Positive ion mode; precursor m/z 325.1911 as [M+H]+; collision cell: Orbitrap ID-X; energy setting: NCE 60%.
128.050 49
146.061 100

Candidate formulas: C20H24N2O2 (+0.1 ppm), C11H26FN6O2P (-0.2 ppm), C12H26ClFN6O (-0.7 ppm); 14 CHNOPSFCl formulas within 5 ppm
Elemental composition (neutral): C20H24N2O2
Exercise: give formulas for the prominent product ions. 128.050 C9H6N+
Q: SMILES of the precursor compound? O=C(c1nccc2ccccc12)N1CCC(C2CCOCC2)CC1
What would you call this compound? 1-[4-(oxan-4-yl)piperidine-1-carbonyl]isoquinoline
